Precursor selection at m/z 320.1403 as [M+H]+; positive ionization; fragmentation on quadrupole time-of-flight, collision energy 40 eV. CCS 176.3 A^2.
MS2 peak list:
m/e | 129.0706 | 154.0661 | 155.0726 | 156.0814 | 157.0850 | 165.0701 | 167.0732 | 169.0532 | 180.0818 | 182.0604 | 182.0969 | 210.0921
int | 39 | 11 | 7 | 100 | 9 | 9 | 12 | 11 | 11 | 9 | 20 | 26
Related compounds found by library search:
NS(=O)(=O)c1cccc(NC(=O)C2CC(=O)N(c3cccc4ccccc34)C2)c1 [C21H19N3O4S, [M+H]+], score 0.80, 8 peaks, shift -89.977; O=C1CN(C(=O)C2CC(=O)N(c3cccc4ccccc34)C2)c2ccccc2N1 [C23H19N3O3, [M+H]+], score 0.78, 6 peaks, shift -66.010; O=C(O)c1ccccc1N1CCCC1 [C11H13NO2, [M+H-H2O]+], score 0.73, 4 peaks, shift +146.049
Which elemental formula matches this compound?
C19H17N3O2
SMILES:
c12ccccc1cccc2N1CC(c2nc(C3CC3)no2)CC1=O
